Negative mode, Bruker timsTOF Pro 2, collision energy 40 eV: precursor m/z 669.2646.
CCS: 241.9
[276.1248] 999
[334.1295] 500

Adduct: [2M-H]-
Formula: C17H21NO6
Precursor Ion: C34H41N2O12-
Rdbe: 8
Name: 2-{4-[3-(oxolan-2-yl)morpholine-4-carbonyl]phenoxy}acetic acid
Smiles: O=C(O)COc1ccc(C(=O)N2CCOCC2C2CCCO2)cc1
